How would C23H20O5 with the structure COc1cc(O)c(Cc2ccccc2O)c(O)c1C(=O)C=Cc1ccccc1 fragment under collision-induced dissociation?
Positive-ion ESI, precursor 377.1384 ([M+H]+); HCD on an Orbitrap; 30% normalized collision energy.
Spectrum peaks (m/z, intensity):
"107.049","55"
"167.034","91"
"179.034","999"
"197.044","27"
"271.097","178"
"283.097","182"
"377.138","23"
